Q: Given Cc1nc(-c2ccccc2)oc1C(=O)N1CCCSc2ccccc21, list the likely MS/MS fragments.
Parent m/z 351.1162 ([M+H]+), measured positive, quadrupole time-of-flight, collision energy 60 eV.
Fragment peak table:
174.037 ... 4 [C10H8NS+] | 164.054 ... 4 [C9H10NS+] | 160.076 ... 4 [C10H10NO+] | 150.002 ... 14 [C7H4NOS+] | 149.030 ... 4 [C8H7NS+] | 136.022 ... 47 [C7H6NS+] | 130.066 ... 39 [C9H8N+] | 122.006 ... 4 [C6H4NS+] | 115.055 ... 3 [C9H7+] | 109.011 ... 7 [C6H5S+] | 106.032 ... 11 | 105.034 ... 71 | 104.050 ... 26 [C7H6N+] | 103.055 ... 6 [C8H7+] | 91.054 ... 4 | 77.040 ... 100 [C6H5+]
Ion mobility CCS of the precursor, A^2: 179.1
